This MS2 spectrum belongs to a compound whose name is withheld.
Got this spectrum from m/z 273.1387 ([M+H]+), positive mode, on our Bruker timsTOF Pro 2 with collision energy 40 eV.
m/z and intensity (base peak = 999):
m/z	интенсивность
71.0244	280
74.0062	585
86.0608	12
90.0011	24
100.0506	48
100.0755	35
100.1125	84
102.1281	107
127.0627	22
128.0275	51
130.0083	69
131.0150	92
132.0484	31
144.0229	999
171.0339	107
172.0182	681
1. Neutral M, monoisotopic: 272.1307
2. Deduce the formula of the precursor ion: C11H21N4O2S+
3. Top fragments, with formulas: 172.0182 C5H6N3O2S+; 171.0339 C5H7N4OS+; 144.0229 C4H6N3OS+; 130.0083 C3H4N3OS+; 128.0275 C4H6N3S+; 102.1281 C6H16N+; 100.1125 C6H14N+; 100.0506 C3H6N3O+
4. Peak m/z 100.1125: C6H14N+
5. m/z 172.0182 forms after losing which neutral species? C6H15N
6. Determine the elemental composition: C11H20N4O2S
7. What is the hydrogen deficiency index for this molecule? 4
8. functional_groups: amide; thioether
9. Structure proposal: CC(C)N(C(=O)CSc1n[nH]c(=O)n1C)C(C)C
10. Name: 2-[(4-methyl-5-oxo-4,5-dihydro-1H-1,2,4-triazol-3-yl)sulfanyl]-N,N-bis(propan-2-yl)acetamide
